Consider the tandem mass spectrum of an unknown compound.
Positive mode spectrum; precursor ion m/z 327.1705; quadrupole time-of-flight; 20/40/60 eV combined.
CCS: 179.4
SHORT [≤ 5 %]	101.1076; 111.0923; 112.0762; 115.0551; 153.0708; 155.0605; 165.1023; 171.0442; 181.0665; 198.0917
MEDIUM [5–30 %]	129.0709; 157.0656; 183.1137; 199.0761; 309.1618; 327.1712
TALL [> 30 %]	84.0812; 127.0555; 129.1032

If [M+H]+ is correct, the neutral compound is 327.1705 - 1.0073 = 326.1632 Da.
Accurate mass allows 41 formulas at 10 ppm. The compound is C19H22N2O3 (+0.6 ppm, 10 rings plus double bonds).
So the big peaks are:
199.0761 C13H11O2+, loss of C6H12N2O
157.0656 C11H9O+, loss of C8H14N2O2
129.1032 C6H13N2O+, loss of C13H10O2
127.0555 C10H7+, loss of C9H16N2O3
84.0812 C5H10N+, loss of C14H13NO3
Substructure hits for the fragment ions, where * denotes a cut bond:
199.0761 *C(=O)CCOc1ccc2ccccc2c1
157.0656 *COc1ccc2ccccc2c1
129.1032 *NC1CCCCNC1=O
127.0555 *c1ccc2ccccc2c1
With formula C19H22N2O3, the structure that explains the spectrum is O=C(CCOc1ccc2ccccc2c1)NC1CCCCNC1=O.
